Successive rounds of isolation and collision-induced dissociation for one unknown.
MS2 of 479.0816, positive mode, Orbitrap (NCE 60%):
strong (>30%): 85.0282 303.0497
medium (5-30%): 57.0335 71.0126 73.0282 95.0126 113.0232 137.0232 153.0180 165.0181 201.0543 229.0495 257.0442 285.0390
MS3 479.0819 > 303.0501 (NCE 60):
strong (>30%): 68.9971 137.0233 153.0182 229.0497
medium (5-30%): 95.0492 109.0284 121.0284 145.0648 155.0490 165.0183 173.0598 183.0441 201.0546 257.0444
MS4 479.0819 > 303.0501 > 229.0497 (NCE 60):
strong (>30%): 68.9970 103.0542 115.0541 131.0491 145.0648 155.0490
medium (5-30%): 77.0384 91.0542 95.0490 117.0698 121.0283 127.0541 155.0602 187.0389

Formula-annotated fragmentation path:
C21H19O13+ -(C6H8O6)-> C15H11O7+
1. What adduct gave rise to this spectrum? [M+H]+
2. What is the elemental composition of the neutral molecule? C21H18O13
3. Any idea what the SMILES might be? O=C(O)C1OC(Oc2c(-c3ccc(O)c(O)c3)oc3cc(O)cc(O)c3c2=O)C(O)C(O)C1O
4. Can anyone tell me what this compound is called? quercetin 3-O-glucuronide
5. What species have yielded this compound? Vitis vinifera, Betula pendula, Reynoutria japonica, Hypericum perforatum and 68 more
